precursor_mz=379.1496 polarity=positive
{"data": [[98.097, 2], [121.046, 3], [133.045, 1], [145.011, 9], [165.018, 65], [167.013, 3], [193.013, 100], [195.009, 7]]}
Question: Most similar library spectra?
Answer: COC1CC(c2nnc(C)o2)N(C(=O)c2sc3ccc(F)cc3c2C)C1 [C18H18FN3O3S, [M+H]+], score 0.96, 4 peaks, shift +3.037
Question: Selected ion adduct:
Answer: [M+H]+
Question: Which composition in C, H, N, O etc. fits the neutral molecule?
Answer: C19H23FN2O3S
Question: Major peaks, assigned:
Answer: 193.013 C10H6FOS+; 165.018 C9H6FS+
Question: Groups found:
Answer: carboxylic acid, amide, tertiary amine, benzene ring, thiophene, aryl fluoride
Question: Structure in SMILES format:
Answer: CN(CC(=O)O)C1CCCN(C(=O)c2sc3cccc(F)c3c2C)CC1
Question: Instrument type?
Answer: Bruker timsTOF Pro 2
Question: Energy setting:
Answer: 60 eV
Question: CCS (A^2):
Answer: 185.9
